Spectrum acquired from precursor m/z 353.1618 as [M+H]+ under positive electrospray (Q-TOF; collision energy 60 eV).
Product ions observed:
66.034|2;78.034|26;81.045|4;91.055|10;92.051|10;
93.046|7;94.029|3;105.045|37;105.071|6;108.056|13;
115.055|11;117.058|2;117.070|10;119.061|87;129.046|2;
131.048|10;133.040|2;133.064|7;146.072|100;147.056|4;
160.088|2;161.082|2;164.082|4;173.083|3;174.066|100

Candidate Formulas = C19H20N4O3 (+2.8 ppm), C17H22F2N4S (+3.4 ppm), C19H20F4N2 (-4.9 ppm), C14H26F2N4S2 (-6.2 ppm), C17H30Cl2O3 (-7.6 ppm); 55 CHNOPSFCl formulas within 10 ppm
Formula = C19H20N4O3
Fragments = 174.066 C9H8N3O+; 146.072 C8H8N3+; 115.055 C9H7+
Smiles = Cc1cc2ncc(C(=O)NCC(Cc3ccccc3)C(=O)O)c(C)n2n1
